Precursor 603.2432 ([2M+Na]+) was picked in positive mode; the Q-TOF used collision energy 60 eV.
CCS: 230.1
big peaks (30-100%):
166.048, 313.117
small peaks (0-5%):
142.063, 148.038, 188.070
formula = C15H18N2O4
smiles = O=C(CN1CCCC1=O)NC(Cc1ccccc1)C(=O)O
